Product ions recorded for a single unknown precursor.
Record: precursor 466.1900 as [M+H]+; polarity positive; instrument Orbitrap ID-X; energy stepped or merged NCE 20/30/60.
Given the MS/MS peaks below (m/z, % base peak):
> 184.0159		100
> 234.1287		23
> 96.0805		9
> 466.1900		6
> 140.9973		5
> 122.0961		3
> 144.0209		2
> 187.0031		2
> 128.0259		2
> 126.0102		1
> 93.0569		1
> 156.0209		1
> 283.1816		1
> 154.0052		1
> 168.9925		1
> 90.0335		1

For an [M+H]+ ion, the uncharged species has mass 466.1900 - 1.0073 = 465.1827 Da.
Of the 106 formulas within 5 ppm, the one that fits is C23H29ClFN3O4 (-0.7 ppm, RDBE 10).
Given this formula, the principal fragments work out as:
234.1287 C14H17FNO+, loss of C9H13ClN2O3
184.0159 C8H7ClNO2+, loss of C15H23FN2O2
96.0805 C6H10N+, loss of C17H20ClFN2O4
Thus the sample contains cisapride (C23H29ClFN3O4), drawn as COc1cc(N)c(Cl)cc1C(=O)NC1CCN(CCCOc2ccc(F)cc2)CC1OC.
Which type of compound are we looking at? Benzene and substituted derivatives / Benzoic acids and derivatives
